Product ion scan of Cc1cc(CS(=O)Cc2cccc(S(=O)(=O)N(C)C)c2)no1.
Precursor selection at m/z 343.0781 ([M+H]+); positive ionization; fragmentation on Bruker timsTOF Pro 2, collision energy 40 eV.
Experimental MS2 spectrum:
mz_values <- c(90.0474, 91.0552, 97.0532, 150.0920, 155.0169, 198.0592, 199.0669)
intensity_values <- c(7, 100, 9, 4, 24, 4, 5)
CCS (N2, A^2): 167.3
